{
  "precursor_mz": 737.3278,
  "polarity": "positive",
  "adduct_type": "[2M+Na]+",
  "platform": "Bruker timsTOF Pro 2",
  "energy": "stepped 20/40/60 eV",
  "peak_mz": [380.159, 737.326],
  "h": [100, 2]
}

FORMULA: C19H23N3O4
FRAGMENTS: 380.159 C19H23N3NaO4+
